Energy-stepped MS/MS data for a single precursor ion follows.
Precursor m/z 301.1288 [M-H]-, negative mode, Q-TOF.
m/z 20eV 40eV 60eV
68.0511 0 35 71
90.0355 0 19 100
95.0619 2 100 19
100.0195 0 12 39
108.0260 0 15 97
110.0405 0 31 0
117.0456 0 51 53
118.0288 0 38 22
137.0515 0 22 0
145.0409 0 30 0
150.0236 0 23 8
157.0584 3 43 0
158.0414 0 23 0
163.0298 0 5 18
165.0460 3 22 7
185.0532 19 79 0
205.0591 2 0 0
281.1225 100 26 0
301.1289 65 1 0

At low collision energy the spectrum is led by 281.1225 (C13H15F2N4O-); at high energy, 90.0355 (C6H4N-) takes over.
1. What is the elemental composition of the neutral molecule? C13H17F3N4O
2. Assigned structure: C(F)(F)(F)C12CNCC1(CNC(=O)c1c(C)cnn1C)C2
